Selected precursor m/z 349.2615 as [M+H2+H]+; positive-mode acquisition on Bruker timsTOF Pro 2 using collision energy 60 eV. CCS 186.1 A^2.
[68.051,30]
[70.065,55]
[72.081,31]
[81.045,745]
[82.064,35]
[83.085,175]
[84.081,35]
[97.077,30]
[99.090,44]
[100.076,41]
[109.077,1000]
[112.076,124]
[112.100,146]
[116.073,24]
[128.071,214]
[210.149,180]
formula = C16H34N4O2S
fragments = 112.100 C6H12N2+; 109.077 C6H9N2+; 99.090 C5H11N2+; 84.081 C5H10N+; 83.085 C6H11+; 82.064 C5H8N+; 81.045 C4H5N2+; 70.065 C4H8N+
groups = tertiary amine; sulfonamide; piperidine; piperazine
smiles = C1(C)CN(CCCNS(=O)(=O)CC)CCN1C1CCN(C)CC1
